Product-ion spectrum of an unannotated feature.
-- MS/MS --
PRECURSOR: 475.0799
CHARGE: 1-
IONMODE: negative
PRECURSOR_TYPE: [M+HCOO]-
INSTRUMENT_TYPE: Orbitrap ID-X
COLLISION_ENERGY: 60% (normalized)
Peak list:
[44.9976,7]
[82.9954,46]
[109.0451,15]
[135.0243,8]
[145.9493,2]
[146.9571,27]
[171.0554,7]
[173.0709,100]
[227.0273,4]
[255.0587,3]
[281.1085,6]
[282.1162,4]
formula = C21H19FN2O3S2
smiles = O=C(Cc1ccc(F)cc1)Nc1ccc2c(c1)N(S(=O)(=O)c1cccs1)CCC2
